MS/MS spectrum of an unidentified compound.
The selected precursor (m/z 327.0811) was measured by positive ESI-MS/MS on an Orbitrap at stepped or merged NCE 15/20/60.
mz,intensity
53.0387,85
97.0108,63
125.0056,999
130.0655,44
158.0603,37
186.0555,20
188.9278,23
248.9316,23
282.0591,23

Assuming [M+H-H2O]+, what neutral mass results? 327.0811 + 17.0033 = 344.0844 Da.
There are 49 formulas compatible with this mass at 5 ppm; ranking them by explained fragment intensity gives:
C17H16N2O4S +3.8 ppm, 97%
C14H17FN2O5S +0.5 ppm, 95%
C10H16N8O2S2 +1.8 ppm, 95%
C9H18ClFN6O3S +3.0 ppm, 93%
Fragments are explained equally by C17H16N2O4S and C10H16N8O2S2; identified formula C17H16N2O4S (+3.8 ppm, RDBE 11).
Formulas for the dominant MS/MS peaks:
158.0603 C10H8NO+, loss of C7H7NO2S
130.0655 C9H8N+, loss of C8H7NO3S
125.0056 C6H5OS+, loss of C11H10N2O2
97.0108 C5H5S+, loss of C12H10N2O3
The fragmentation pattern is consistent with Cc1ccc(C(=O)CC2(O)C(=O)N(CC(N)=O)c3ccccc32)s1, formula C17H16N2O4S.
